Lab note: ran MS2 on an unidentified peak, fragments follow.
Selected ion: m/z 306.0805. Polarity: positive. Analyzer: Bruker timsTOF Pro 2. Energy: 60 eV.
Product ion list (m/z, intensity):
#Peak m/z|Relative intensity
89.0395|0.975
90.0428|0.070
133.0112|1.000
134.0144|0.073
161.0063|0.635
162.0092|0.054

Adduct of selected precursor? [M+H]+. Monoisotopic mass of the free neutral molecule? 305.0722. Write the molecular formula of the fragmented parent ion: C15H16NO4S+. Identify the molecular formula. C15H15NO4S. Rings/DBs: 9. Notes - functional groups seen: carboxylic acid; amide; methoxy; benzene ring; pyrrolidine; thiophene. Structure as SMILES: COC1(C(=O)O)CCN(C(=O)c2csc3ccccc23)C1.
